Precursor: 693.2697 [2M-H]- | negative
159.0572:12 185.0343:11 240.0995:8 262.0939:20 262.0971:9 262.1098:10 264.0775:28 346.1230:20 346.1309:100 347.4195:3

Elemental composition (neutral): C19H17N5O2
Fragmentation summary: 346.1309 C19H16N5O2-, 264.0775 C15H10N3O2-, 159.0572 C9H7N2O-
Structure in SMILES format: Cc1cc(C(=O)Nc2ccc3c(c2)CCN3C(=O)c2cccnc2)[nH]n1
Name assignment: 3-methyl-N-[1-(pyridine-3-carbonyl)-2,3-dihydro-1H-indol-5-yl]-1H-pyrazole-5-carboxamide
Instrument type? Bruker timsTOF Pro 2
Which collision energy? 60 eV
Collision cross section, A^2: 262.9
